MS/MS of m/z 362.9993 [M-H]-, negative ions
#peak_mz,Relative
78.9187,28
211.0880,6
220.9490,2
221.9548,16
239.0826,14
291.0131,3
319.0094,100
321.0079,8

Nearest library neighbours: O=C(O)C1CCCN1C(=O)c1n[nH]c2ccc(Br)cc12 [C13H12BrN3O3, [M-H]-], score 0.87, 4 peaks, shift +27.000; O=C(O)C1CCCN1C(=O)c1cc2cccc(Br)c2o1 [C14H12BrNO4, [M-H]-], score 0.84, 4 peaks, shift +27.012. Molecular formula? C15H13BrN2O4. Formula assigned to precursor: C15H12BrN2O4-. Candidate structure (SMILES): O=C(O)C1CCCN1C(=O)c1cc(=O)c2cc(Br)ccc2[nH]1. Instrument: Bruker timsTOF Pro 2. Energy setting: 40 eV. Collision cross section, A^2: 171.7.
